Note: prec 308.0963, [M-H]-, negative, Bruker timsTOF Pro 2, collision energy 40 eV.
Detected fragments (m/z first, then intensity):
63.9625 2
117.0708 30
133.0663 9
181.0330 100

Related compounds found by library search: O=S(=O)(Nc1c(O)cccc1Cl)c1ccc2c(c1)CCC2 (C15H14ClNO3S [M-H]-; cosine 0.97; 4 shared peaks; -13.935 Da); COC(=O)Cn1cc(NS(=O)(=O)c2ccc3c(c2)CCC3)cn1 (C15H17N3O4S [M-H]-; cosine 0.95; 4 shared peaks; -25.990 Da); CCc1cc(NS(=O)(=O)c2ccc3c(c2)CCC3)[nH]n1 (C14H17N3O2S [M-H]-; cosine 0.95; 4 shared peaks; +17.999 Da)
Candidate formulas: C15H19NO4S (+0.3 ppm), C10H14F3N5O3 (-4.2 ppm), C13H16FN5OS (-7.7 ppm); 41 CHNOPSFCl formulas within 10 ppm
What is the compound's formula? C15H19NO4S
Assign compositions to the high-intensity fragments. 181.0330 C9H9O2S-; 117.0708 C9H9-
2D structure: CC1CCN(S(=O)(=O)c2ccc3c(c2)CCC3)C1C(=O)O
Assigned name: 1-(2,3-dihydro-1H-indene-5-sulfonyl)-3-methylpyrrolidine-2-carboxylic acid
